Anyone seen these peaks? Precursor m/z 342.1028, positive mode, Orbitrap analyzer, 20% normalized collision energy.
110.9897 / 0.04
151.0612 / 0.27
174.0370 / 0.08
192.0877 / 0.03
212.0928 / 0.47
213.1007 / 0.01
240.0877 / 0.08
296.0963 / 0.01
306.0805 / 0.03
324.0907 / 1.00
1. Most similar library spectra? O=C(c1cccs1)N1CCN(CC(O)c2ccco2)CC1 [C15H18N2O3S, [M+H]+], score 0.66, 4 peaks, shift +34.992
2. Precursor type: [M+H]+
3. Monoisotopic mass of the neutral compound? 341.0946
4. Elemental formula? C16H15N5O2S
5. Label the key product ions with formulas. 324.0907 C16H14N5OS+; 240.0877 C12H10N5O+; 212.0928 C11H10N5+; 174.0370 C10H8NS+
6. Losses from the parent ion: H2O (water) to 324.0907
7. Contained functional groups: alcohol, furan, thiophene, imidazole, pyrimidine
8. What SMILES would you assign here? Cn1cnc2c(NCC(O)c3ccc(-c4cccs4)o3)ncnc21
